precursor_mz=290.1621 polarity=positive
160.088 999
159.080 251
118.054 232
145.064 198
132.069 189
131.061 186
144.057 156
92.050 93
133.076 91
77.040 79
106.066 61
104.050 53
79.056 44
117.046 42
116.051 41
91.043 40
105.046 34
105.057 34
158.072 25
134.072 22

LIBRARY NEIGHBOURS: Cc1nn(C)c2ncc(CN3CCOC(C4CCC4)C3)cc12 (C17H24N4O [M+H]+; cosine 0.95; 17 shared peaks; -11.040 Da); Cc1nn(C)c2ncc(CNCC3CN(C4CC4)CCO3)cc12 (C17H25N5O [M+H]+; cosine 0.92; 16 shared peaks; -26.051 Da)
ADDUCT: [M+H]+
CANDIDATE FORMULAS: C13H24ClN3O2 (-3.0 ppm), C14H19N5O2 (+3.3 ppm), C11H23ClF3N3 (+5.4 ppm), C13H23NO6 (+7.9 ppm); 13 CHNOPSFCl formulas within 10 ppm
FORMULA: C14H19N5O2
PRECURSOR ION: C14H20N5O2+
SMILES: C(c1cnc2c(c1)c(C)nn2C)N1CCOC(C(N)=O)C1
INSTRUMENT: Bruker timsTOF Pro 2
COLLISION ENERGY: 60 eV
